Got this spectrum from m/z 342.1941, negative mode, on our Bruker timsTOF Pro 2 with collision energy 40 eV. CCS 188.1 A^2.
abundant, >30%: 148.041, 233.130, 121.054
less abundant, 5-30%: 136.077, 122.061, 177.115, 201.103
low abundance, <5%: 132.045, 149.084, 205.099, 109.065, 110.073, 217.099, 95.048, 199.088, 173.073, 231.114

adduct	[M-H]-
precursor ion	C18H24N5O2-
fragments	233.130 C13H17N2O2-; 148.041 C8H6NO2-; 121.054 C5H5N4-
formula	C18H25N5O2
rdbe	9
groups	amide; methoxy; tertiary amine; benzene ring; pyrrolidine
smiles	CCc1nc(CN2CCCC2C(=O)Nc2cc(C)ccc2OC)n[nH]1
